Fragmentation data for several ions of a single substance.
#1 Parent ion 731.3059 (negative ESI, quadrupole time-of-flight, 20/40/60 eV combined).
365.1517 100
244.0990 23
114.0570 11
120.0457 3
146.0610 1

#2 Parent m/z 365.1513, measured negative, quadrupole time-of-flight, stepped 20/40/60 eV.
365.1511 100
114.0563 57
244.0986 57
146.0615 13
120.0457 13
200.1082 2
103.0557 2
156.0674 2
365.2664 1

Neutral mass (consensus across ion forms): 366.1566 from 731.3059 as [2M-H]-; 366.1586 from 365.1513 as [M-H]-
{"formula": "C21H22N2O4", "fragments": "from the [2M-H]- precursor, 365.1517 C21H21N2O4-, 244.0990 C14H14NO3-, 120.0457 C7H6NO-, 114.0570 C5H8NO2-", "smiles": "O=C(CC(NC(=O)c1ccccc1)c1ccccc1)NCC1(C(=O)O)CC1"}
